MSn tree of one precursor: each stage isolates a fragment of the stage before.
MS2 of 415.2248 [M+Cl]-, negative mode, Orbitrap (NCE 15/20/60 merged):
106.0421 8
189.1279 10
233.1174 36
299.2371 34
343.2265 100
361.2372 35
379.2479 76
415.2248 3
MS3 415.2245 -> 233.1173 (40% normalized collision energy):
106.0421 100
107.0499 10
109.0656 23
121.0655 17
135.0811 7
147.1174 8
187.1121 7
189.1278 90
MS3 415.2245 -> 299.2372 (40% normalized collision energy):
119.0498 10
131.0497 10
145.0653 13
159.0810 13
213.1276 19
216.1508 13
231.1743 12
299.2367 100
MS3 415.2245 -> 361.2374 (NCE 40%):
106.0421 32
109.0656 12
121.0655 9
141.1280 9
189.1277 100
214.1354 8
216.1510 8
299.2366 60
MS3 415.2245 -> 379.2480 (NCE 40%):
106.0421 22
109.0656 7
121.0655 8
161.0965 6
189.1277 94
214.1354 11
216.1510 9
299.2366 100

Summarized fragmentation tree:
C22H36ClO5- -(C8H19ClO2)-> C14H17O3-
C22H36ClO5- -(CH5ClO4)-> C21H31O-
C22H36ClO5- -(ClH3O)-> C22H33O4-
C22H36ClO5- -(ClH)-> C22H35O5-
{"formula": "C22H36O5", "class": "Fatty acids and conjugates", "smiles": "CCCCC(C)CC(O)C=CC1C(O)CC(=O)C1CCCCC=CC(=O)O", "name": "Limaprost"}
